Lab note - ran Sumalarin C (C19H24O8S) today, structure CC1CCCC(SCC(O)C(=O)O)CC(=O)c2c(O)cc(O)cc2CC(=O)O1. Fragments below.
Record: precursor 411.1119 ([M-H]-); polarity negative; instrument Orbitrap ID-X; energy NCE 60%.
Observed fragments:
120.9962:100[C3H5O3S-] 123.0449:3 175.0396:4 245.1171:2[C15H17O3-] 289.1066:6[C16H17O5-]
